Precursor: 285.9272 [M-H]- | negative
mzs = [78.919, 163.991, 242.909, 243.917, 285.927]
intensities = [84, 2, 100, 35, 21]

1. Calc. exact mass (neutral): 286.9349
2. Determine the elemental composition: C10H7BrClNO2
3. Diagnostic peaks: 78.919 = bromide
4. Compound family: Organoheterocyclic compounds > Indoles and derivatives > Indoles
5. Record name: 5-Bromo-4-chloro-3-indolyl acetate
6. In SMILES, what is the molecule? CC(=O)Oc1c[nH]c2ccc(Br)c(Cl)c12
7. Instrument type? Orbitrap ID-X
8. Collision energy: NCE 30%
